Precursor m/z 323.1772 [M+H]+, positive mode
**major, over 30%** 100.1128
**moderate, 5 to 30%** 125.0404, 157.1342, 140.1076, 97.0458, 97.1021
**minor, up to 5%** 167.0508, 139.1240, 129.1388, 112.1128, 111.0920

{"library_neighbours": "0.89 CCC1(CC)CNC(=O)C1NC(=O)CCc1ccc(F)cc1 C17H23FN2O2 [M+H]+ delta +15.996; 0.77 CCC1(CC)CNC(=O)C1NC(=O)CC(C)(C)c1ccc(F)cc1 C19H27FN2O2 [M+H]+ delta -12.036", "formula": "C17H23FN2O3", "fragments": "157.1342 C8H17N2O+; 125.0404 C7H6FO+; 100.1128 C6H14N+", "groups": "amide; lactam; benzene ring; aryl fluoride", "smiles": "CCC1(CC)CNC(=O)C1NC(=O)CCOc1ccccc1F", "instrument": "Bruker timsTOF Pro 2", "collision_energy": "40 eV", "ccs": "171.0"}
